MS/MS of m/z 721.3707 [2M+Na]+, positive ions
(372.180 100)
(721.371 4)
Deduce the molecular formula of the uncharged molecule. C20H23N5O
Main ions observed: 372.180 C20H23N5NaO+
rdbe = 12
MS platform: Bruker timsTOF Pro 2
Collision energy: 20 eV
Collision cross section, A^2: 254.0
